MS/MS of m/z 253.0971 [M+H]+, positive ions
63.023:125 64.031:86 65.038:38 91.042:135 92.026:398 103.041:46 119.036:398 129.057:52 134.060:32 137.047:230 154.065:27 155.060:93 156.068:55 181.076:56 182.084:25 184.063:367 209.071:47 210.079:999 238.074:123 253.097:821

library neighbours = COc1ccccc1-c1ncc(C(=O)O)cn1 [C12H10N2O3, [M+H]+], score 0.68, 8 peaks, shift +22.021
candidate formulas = C15H12N2O2 (-0.2 ppm), C12H16ClF3 (+2.2 ppm), C10H12F4N2O (+4.9 ppm); 12 CHNOPSFCl formulas within 5 ppm
formula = C15H12N2O2
rdbe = 11
smiles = COc1cccc(-c2nc(=O)c3ccccc3[nH]2)c1
instrument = Orbitrap ID-X, MSn scans merged into one pseudo-MS2
collision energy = NCE 20/40/60 merged
